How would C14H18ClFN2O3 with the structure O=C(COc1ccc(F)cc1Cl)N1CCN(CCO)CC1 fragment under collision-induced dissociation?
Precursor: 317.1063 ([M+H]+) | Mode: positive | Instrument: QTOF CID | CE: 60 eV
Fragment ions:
          mz       height   Annotation
--------------------------------------
     70.0651          489       C4H8N+
     74.0600          537      C3H8NO+
     82.0651          149       C5H8N+
     83.0608          139      C4H7N2+
     84.0680          222      C4H8N2+
     86.0601          641      C4H8NO+
     95.0295          658       C6H4F+
     97.0763          205      C5H9N2+
     98.0842          184     C5H10N2+
     99.0919          873     C5H11N2+
    100.0761          260     C5H10NO+
    108.9842          280      C6H2Cl+
    128.9908          999     C6H3ClF+
    156.9975          140
